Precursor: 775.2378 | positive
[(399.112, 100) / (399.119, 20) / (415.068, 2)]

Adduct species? [2M+Na]+
What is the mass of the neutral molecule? 376.1246
Identify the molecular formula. C16H19F3N2O5
Proposed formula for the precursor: C32H38F6N4NaO10+
Which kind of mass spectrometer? Bruker timsTOF Pro 2
CE: 20 eV
Collision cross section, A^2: 256.6
